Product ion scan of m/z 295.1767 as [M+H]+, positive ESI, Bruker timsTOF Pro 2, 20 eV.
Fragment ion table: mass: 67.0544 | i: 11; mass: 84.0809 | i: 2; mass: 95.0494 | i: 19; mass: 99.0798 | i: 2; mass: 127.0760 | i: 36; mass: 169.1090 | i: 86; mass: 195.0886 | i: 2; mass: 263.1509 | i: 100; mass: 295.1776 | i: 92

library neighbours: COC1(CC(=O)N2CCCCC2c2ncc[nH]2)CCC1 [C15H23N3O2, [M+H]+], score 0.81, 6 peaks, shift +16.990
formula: C14H22N4O3
neutral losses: CH4O (methanol) to 263.1509
smiles: COC1CCC(C(=O)N2CCC(n3cn[nH]c3=O)CC2)C1
